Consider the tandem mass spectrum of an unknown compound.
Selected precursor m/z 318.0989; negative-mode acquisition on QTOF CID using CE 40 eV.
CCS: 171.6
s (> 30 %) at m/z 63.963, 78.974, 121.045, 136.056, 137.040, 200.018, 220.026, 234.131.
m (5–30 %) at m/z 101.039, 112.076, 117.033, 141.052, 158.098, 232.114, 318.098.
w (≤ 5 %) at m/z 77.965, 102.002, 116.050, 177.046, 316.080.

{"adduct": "[M-H]-", "neutral_mass": "319.1054", "precursor_ion": "C14H18F2NO3S-", "fragments": "220.026 C8H8F2NO2S-, 121.045 C8H6F-, 63.963 O2S-", "formula": "C14H19F2NO3S", "rdbe": "5", "groups": "alcohol; sulfonamide; benzene ring", "smiles": "C1CCCC(NS(=O)(=O)Cc2ccc(C(F)F)cc2)C1O"}
